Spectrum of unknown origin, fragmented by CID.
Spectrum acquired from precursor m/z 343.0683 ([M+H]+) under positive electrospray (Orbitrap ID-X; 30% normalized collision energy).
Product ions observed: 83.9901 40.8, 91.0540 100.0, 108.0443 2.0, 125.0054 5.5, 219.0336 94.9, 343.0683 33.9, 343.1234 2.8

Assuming [M+H]+, what neutral mass results? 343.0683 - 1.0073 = 342.0610 Da.
A 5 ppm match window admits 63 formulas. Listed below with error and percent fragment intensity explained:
C10H13F3N4O4S +0.2 ppm, 100%
C16H14N4OS2 +0.4 ppm, 100%
C8H16ClFN8S2 -0.5 ppm, 100%
C13H15FN4O2S2 -3.0 ppm, 100%
Result: C16H14N4OS2 (+0.4 ppm, RDBE 12). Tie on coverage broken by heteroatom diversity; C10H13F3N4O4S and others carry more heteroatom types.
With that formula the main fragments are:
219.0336 C9H7N4OS+, loss of C7H8S
91.0540 C7H7+, loss of C9H8N4OS2; benzyl/tropylium
Correct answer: Cc1occc1-c1nn2c(CSCc3ccccc3)nnc2s1 with formula C16H14N4OS2
